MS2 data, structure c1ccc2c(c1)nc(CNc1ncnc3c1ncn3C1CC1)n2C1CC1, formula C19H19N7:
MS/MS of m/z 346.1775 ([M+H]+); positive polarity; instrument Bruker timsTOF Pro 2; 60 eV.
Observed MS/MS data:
{"peak_list": [[171.0923,0.244,"C11H11N2+"],[169.0767,0.565,"C11H9N2+"],[168.0690,0.039,"C11H8N2+"],[156.0689,1.000,"C10H8N2+"],[155.0617,0.121,"C10H7N2+"],[148.0625,0.033,"C6H6N5+"],[145.0768,0.037,"C9H9N2+"],[143.0613,0.265,"C9H7N2+"],[132.0686,0.159,"C8H8N2+"],[131.0616,0.159,"C8H7N2+"],[130.0655,0.132],[130.0407,0.047,"C7H4N3+"],[127.0550,0.029],[119.0608,0.088,"C7H7N2+"],[116.0502,0.036,"C8H6N+"],[102.0344,0.242,"C7H4N+"],[92.0500,0.066],[77.0395,0.099,"C6H5+"]]}
